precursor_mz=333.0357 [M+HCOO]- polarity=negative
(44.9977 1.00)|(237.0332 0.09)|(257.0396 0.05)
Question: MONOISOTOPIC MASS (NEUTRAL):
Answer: 288.0380
Question: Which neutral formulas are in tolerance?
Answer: C15H13O2PS (+0.4 ppm), C8H9ClN6O4 (+0.4 ppm), C14H6F6 (+0.4 ppm), C11H10F2N2O3S (-1.8 ppm), C11H13ClF4S (+4.3 ppm); 25 CHNOPSFCl formulas within 5 ppm
Question: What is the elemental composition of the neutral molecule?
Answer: C11H10F2N2O3S
Question: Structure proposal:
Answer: N#Cc1ccc(S(=O)(=O)N2CC(OC(F)F)C2)cc1
Question: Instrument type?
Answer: Orbitrap ID-X
Question: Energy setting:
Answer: NCE 15%
